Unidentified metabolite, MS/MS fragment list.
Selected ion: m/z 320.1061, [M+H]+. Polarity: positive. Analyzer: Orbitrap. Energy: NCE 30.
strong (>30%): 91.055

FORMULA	C15H17N3O3S
SMILES	O=C(CN1C(=O)NC2(CCSC2)C1=O)NCc1ccccc1
